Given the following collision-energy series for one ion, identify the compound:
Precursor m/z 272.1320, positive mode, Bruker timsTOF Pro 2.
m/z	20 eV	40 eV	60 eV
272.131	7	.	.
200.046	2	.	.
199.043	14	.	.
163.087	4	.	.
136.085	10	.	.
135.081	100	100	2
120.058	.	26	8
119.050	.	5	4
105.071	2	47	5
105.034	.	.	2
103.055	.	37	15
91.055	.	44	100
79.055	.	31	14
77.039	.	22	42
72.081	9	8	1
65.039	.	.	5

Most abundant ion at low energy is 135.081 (C9H11O+); at high energy it is 91.055 (C7H7+).
- What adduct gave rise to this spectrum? [M+H]+
- Which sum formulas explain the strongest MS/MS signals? 199.043 C9H11O3S+; 135.081 C9H11O+; 120.058 C8H8O+; 105.071 C8H9+; 103.055 C8H7+; 91.055 C7H7+; 77.039 C6H5+
- Identify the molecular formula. C13H21NO3S
- Candidate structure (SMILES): CCN(CC)S(=O)(=O)c1cc(OC)c(C)cc1C
